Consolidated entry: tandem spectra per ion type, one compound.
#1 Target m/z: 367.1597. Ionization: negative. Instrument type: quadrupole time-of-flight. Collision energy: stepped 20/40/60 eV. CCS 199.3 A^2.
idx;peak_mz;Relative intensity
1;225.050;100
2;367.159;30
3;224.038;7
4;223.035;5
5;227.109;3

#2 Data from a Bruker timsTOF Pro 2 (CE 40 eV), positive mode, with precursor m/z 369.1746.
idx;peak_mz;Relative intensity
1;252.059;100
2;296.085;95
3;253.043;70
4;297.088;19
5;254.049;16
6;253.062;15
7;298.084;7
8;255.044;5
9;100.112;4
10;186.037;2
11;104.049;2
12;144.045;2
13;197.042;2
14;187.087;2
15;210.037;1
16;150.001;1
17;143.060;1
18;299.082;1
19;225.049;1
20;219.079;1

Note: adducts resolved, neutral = 368.1670 from 367.1597 as [M-H]-, 368.1673 from 369.1746 as [M+H]+.
Q: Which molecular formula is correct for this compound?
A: C20H24N4OS
Q: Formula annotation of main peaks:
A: from the [M-H]- precursor, 225.050 C13H9N2S-; 223.035 C13H7N2S-
Q: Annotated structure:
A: CCN(CC)CCNC(=O)c1cn(-c2ccccc2)nc1-c1cccs1
